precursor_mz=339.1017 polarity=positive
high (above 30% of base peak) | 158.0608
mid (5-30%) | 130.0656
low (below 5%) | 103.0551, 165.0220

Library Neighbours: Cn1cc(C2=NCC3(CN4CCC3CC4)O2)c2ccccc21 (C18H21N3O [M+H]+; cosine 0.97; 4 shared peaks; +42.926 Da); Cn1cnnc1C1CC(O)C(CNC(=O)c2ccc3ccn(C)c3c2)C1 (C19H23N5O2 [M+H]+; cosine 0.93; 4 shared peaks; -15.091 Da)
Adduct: [M+H]+
Neutral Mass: 338.0934
Formula: C18H15ClN4O
Precursor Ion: C18H16ClN4O+
Groups: amide; benzene ring; pyridine; indole; imidazole; aryl chloride
Smiles: Cn1cc(C(=O)NCc2cn3cc(Cl)ccc3n2)c2ccccc21
Instrument: Bruker timsTOF Pro 2
Collision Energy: 40 eV
Ccs: 183.8
